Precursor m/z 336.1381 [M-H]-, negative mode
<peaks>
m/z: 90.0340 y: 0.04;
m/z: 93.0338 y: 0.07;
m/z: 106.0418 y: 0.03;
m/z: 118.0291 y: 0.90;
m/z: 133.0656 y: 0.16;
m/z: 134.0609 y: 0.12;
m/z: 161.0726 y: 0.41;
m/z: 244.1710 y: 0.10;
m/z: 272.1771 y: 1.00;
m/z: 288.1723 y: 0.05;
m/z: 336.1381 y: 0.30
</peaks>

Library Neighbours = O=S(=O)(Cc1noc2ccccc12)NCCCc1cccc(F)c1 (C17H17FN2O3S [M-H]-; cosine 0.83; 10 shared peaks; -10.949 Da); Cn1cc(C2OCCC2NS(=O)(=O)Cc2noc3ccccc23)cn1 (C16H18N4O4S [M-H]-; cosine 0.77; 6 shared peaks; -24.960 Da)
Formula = C16H23N3O3S
Groups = primary amine; sulfonamide; benzene ring
Smiles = o1nc(CS(=O)(=O)NCC2(N)CCCCCC2)c2ccccc12
Instrument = Bruker timsTOF Pro 2
Collision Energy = 20/40/60 eV combined
Ccs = 187.9
